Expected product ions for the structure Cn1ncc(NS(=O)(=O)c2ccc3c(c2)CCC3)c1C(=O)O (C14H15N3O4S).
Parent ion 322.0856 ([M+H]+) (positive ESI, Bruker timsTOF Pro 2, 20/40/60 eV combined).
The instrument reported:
pico 91.0543 intens. 13.5
pico 96.0559 intens. 32.9
pico 115.0546 intens. 13.8
pico 117.0705 intens. 21.8
pico 119.0857 intens. 6.5
pico 165.0375 intens. 38.1
pico 181.0325 intens. 6.4
pico 183.0479 intens. 41.9
pico 278.0962 intens. 71.0
pico 322.0859 intens. 100.0
